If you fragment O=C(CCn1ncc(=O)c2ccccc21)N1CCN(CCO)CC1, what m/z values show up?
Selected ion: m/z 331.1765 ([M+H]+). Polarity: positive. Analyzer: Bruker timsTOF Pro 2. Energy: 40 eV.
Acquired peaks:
s (>30%): 159.056 [C9H7N2O+] 132.044 147.056 [C8H7N2O+] 185.131
m (5-30%): 157.099 [C7H13N2O2+] 154.111 [C8H14N2O+] 131.119 [C6H15N2O+] 155.115
CCS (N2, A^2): 170.9
